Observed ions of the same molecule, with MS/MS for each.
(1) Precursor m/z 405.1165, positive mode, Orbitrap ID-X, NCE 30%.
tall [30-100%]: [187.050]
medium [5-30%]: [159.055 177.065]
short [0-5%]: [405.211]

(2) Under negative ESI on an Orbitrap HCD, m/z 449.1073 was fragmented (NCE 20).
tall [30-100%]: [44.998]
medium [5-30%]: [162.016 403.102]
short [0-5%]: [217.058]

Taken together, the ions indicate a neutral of 404.1092 from 405.1165 as [M+H]+, 404.1091 from 449.1073 as [M+HCOO]-.
Question: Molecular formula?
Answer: C19H15F3N4O3
Question: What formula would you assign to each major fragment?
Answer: from the [M+H]+ precursor, 187.050 C10H7N2O2+; 177.065 C9H9N2O2+; 159.055 C9H7N2O+
Question: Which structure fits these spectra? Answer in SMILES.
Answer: O=C(Cn1cnc2ccccc2c1=O)N1CC(Oc2ccnc(C(F)(F)F)c2)C1
